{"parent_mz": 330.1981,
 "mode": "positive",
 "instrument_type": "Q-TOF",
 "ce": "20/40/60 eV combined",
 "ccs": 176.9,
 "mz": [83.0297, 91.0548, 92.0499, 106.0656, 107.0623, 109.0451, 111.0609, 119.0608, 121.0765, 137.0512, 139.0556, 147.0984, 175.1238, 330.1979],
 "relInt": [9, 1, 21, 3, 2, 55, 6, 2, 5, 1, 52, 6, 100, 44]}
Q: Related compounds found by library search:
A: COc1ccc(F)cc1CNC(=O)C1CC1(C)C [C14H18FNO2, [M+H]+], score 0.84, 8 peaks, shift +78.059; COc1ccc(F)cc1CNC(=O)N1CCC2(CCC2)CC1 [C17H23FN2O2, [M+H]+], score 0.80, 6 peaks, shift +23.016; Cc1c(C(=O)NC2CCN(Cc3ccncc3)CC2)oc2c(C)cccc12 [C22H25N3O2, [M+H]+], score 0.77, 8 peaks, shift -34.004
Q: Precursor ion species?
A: [M+H]+
Q: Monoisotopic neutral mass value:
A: 329.1903
Q: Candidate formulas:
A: C19H24FN3O (+1.5 ppm), C19H27N3S (-5.3 ppm), C14H24F5N3 (+5.4 ppm), C12H29FN3O4P (+8.7 ppm), C16H28FN3OS (-8.8 ppm); 24 CHNOPSFCl formulas within 10 ppm
Q: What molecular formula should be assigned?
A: C19H24FN3O
Q: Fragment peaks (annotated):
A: 139.0556 C8H8FO+; 111.0609 C7H8F+; 109.0451 C7H6F+; 92.0499 C6H6N+; 83.0297 C5H4F+
Q: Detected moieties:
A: methoxy; secondary amine; tertiary amine; benzene ring; pyridine; piperidine; aryl fluoride
Q: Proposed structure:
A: COc1ccc(F)cc1CNC1CCN(Cc2ccncc2)CC1
